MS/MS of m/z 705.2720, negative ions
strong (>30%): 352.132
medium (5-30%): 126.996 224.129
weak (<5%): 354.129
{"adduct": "[2M-H]-", "formula": "C18H24ClNO4", "rdbe": "7", "groups": "carboxylic acid; amide; benzene ring; piperidine; aryl chloride", "smiles": "C(C)(C)(CC(=O)O)CC(=O)N1CCC(Oc2ccccc2Cl)CC1", "instrument": "Bruker timsTOF Pro 2", "collision_energy": "20/40/60 eV combined", "ccs": "257.8"}
